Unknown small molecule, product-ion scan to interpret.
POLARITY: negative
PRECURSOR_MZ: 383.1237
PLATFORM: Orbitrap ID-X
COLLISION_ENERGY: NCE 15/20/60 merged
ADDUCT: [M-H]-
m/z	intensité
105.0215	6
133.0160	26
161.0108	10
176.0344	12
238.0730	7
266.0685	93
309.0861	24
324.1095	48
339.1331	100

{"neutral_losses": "CO2 (carbon dioxide) to 339.1331, C3H6O2 (C3H6O2 (methyl acetate or propionic acid)) to 309.0861", "formula": "C20H20N2O6", "smiles": "COc1cc2cc(C(=O)NC(C(=O)O)c3ccccc3)[nH]c2c(OC)c1OC"}
